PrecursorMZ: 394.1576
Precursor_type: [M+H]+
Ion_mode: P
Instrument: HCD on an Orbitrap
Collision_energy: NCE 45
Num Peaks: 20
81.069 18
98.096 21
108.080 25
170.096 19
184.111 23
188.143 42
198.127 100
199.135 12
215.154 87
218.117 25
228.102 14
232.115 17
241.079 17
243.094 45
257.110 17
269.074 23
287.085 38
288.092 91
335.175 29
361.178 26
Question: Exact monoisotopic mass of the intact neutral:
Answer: 393.1511
Question: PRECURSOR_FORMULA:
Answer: C22H24N3O2S+
Question: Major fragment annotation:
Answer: 288.092 C15H16N2O2S+; 243.094 C14H15N2S+; 215.154 C14H19N2+
Question: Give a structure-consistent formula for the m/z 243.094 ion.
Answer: C14H15N2S+
Question: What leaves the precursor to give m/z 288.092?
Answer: C7H8N
Question: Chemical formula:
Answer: C22H23N3O2S
Question: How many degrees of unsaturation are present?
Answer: 13
Question: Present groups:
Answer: carboxylic acid; aniline nitrogen; benzene ring
Question: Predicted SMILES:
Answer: C1(Nc2cccc(C)c2)=NC(=S)N(c2cccc(C(=O)O)c2)C12CCCCC2
Question: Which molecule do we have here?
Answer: 3-{4-[(3-methylphenyl)imino]-2-thioxo-1,3-diazaspiro[4.5]dec-1-yl}benzoic acid
